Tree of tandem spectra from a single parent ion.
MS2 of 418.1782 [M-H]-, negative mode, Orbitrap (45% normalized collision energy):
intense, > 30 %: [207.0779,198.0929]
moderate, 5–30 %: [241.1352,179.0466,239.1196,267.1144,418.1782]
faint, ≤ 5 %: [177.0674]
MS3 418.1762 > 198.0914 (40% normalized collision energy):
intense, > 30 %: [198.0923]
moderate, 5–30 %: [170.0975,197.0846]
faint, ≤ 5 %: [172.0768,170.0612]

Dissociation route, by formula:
C24H24N3O4- -(C11H12N2O3)-> C13H12NO-
Formula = C24H25N3O4
Smiles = Cc1cc(C)c2[nH]c3c(c(=O)c2c1)CN(CC(=O)Nc1ccc2c(c1)OCCO2)CC3
